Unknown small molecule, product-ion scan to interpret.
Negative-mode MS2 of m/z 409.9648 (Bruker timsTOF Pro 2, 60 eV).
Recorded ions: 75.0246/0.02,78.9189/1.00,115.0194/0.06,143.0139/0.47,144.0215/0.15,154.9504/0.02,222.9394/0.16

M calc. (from [M-H]-): 409.9648 + 1.0073 = 410.9721 Da
Allowing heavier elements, C17H9BrF3NO3 fits at +0.7 ppm (RDBE 12).
With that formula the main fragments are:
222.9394 C9H4BrO2-, loss of C8H4F3NO
144.0215 C9H4O2-, loss of C8H4BrF3NO
143.0139 C9H3O2-, loss of C8H5BrF3NO
115.0194 C8H3O-, loss of C9H5BrF3NO2
78.9189 Br-, loss of C17H8F3NO3; bromide
Portions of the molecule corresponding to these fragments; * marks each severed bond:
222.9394 *c1cc(=O)c2ccc(Br)cc2o1
144.0215 *c1ccc2c(=O)cc(*)oc2c1
143.0139 *c1ccc2c(=O)cc(*)oc2c1
Taken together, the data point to O=C(Nc1ccccc1C(F)(F)F)c1cc(=O)c2ccc(Br)cc2o1 (C17H9BrF3NO3).
